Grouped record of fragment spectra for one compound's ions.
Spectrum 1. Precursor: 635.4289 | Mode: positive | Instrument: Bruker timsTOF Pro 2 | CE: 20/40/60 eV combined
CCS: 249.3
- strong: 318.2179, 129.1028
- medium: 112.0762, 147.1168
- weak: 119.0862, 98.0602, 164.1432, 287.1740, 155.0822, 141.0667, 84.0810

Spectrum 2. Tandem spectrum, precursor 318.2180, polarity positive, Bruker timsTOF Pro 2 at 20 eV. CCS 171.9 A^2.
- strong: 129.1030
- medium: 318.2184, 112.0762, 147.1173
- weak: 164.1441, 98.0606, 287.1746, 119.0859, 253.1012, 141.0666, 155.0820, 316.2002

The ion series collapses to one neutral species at 317.2108 from 635.4289 as [2M+H]+, 317.2107 from 318.2180 as [M+H]+.
formula	C18H27N3O2
fragments	from the [2M+H]+ precursor, 318.2179 C18H28N3O2+; 147.1168 C11H15+; 129.1028 C6H13N2O+; 119.0862 C9H11+; 112.0762 C6H10NO+
smiles	Cc1cc(C)cc(CC(C)NC(=O)NC2CCC(=O)N(C)C2)c1
